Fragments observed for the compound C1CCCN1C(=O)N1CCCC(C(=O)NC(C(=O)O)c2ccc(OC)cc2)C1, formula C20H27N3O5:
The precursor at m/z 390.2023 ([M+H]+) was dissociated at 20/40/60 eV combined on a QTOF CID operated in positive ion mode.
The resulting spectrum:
# S, above 30% of base peak
209.129; 390.203; 165.055
# M, 5-30%
98.061; 137.060; 136.076; 109.065; 291.135
Collision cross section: 193.7
